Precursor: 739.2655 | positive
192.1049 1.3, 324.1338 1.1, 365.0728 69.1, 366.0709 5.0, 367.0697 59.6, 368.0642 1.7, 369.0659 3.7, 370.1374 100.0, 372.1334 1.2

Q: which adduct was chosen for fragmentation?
[2M+H]+
Which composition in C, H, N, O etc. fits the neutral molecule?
C17H18F3N3O3
Can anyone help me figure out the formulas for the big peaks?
370.1374 C17H19F3N3O3+
Instrument:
Bruker timsTOF Pro 2
CE:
20 eV
CCS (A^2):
251.9
